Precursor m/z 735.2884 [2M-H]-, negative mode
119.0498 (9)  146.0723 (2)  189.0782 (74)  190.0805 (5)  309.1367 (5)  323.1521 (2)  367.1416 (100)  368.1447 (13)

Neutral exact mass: 368.1485. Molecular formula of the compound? C19H20N4O4. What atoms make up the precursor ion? C38H39N8O8-. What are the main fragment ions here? 367.1416 C19H19N4O4-, 309.1367 C17H17N4O2-, 189.0782 C9H9N4O-, 119.0498 C8H7O-. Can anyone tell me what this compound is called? 2-{4-[1-({2,7-dimethylpyrazolo[1,5-a]pyrimidin-6-yl}formamido)ethyl]phenoxy}acetic acid. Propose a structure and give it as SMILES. N(C(=O)c1cnc2cc(C)nn2c1C)C(C)c1ccc(OCC(=O)O)cc1. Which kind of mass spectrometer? Bruker timsTOF Pro 2. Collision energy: 40 eV. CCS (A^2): 264.1.
